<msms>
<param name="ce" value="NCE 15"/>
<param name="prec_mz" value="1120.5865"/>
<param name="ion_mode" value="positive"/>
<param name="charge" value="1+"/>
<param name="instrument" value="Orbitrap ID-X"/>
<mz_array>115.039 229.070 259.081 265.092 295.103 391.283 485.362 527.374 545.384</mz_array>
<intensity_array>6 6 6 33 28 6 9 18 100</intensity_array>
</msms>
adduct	[M+NH4]+
neutral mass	1102.5560
precursor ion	C54H90NO23+
fragments	545.384 C33H53O6+, 295.103 C11H19O9+, 265.092 C10H17O8+
formula	C54H86O23
rdbe	12
class	Lipids and lipid-like molecules > Prenol lipids > Triterpenoids
groups	ester, alcohol, glycoside, steroid-type tetracycle
smiles	C=C(C)C(C)C1OC23CC4(CO2)C(CCC2C5(C)CCC(OC6OCC(O)C(OC7OC(CO)C(O)C(OC8OCC(O)C(O)C8O)C7O)C6OC6OC(CO)C(O)C6O)C(C)(C)C5CCC24C)C3C(C)(O)C1OC(C)=O
